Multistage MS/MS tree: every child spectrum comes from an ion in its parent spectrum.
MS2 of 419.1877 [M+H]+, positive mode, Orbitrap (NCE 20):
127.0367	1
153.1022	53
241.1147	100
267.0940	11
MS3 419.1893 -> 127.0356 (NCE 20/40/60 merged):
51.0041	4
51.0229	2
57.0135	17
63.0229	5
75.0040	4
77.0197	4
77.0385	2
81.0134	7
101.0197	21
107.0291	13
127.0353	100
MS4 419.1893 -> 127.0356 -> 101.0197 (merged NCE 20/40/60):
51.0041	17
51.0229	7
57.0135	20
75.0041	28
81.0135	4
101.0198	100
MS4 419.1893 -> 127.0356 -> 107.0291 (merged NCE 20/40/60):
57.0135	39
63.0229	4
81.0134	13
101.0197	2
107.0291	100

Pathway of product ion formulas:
C21H25F2N4O3+ -(C14H20N4O3)-> C7H5F2+ -(C2H2)-> C5H3F2+
C21H25F2N4O3+ -(C14H20N4O3)-> C7H5F2+ -(FH)-> C7H4F+
{"formula": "C21H24F2N4O3", "smiles": "O=C(NCc1noc2c1CCCC2)NC1CCCN(Cc2ccc(F)cc2F)C1=O"}
